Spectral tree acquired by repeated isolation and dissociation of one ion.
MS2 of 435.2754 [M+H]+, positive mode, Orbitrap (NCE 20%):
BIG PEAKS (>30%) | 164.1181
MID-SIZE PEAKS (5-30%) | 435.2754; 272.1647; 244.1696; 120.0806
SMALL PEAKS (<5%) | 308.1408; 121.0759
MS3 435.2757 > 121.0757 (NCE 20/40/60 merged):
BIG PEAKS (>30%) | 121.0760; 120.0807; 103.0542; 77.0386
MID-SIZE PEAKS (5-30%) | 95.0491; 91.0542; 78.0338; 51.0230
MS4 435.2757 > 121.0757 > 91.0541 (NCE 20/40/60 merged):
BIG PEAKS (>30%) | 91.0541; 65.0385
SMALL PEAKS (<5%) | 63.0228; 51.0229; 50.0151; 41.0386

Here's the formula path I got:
C26H35N4O2+ -(C19H26N2O2)-> C7H9N2+ -(H2N2)-> C7H7+
{"formula": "C26H34N4O2", "smiles": "O=C(CC1CCCCC1)NC(Cc1ccccc1)C(=O)N1CCN(c2ccccn2)CC1", "name": "2-CYCLOHEXYL-N-{1-OXO-3-PHENYL-1-[4-(PYRIDIN-2-YL)PIPERAZIN-1-YL]PROPAN-2-YL}ACETAMIDE"}
